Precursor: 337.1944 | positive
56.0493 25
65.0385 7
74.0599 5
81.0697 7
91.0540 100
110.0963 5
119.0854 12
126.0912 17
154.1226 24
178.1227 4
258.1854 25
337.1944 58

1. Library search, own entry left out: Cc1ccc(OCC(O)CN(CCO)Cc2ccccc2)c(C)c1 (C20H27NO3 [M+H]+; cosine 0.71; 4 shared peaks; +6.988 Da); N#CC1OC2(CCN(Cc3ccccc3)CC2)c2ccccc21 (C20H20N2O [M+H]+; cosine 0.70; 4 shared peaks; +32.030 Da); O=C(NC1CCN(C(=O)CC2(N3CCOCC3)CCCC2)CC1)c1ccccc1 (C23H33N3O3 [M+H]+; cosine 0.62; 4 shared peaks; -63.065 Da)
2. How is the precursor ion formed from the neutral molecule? [M+H]+
3. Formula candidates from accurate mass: C18H28N2O2S (-0.1 ppm), C17H30ClFO3 (+1.1 ppm), C18H25F5 (-1.5 ppm), C11H28N8S2 (-2.1 ppm); 16 CHNOPSFCl formulas within 5 ppm
4. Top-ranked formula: C18H28N2O2S
5. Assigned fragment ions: 258.1854 C17H24NO+; 154.1226 C9H16NO+; 126.0912 C7H12NO+; 119.0854 C9H11+; 91.0540 C7H7+; 81.0697 C6H9+; 65.0385 C5H5+; 56.0493 C3H6N+
6. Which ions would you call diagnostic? 91.0540 = benzyl/tropylium
7. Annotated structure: CN=S1(=O)CCC2(CC1)CN(CC(C)c1ccccc1)CCO2
8. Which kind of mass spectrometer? Orbitrap ID-X, MSn scans merged into one pseudo-MS2
9. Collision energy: stepped or merged NCE 20/30/40/60
